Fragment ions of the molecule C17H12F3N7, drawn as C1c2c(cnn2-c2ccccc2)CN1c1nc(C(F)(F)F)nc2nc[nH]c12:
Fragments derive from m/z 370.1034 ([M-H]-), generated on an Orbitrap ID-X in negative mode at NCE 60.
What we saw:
66.0092  5%; 92.0501  4%; 107.0360  9%; 117.0203  30%; 132.0311  100%; 186.0156  6%; 187.0234  13%; 201.0266  82%; 202.0344  47%; 212.0189  55%; 214.0345  32%; 225.0276  4%; 226.0344  8%; 228.0509  6%; 238.0342  3%; 251.0425  20%; 253.0457  12%; 277.0461  8%; 314.0593  3%; 343.0934  4%
